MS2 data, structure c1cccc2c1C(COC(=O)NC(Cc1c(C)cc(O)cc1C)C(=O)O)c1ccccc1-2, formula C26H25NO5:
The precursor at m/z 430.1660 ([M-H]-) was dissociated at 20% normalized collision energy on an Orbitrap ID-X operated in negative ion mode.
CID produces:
121.065 20
191.070 76
208.097 879
234.076 999
